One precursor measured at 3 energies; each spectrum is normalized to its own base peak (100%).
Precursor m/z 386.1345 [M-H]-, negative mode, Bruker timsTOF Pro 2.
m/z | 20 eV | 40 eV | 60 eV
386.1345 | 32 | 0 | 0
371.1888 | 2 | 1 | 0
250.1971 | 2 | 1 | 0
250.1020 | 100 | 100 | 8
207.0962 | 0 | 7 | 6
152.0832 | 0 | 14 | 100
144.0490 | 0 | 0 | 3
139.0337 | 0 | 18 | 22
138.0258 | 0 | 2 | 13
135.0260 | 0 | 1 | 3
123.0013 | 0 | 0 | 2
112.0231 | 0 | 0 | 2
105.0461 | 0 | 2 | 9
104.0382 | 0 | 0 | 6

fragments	250.1020 C12H16N3OS-, 139.0337 C6H7N2S-, 138.0258 C6H6N2S-
formula	C20H22FN3O2S
smiles	O=C(Nc1nc(C2CC2)cs1)C1CCCN(C(=O)Cc2ccc(F)cc2)C1
name	N-(4-cyclopropyl-1,3-thiazol-2-yl)-1-[2-(4-fluorophenyl)acetyl]piperidine-3-carboxamide
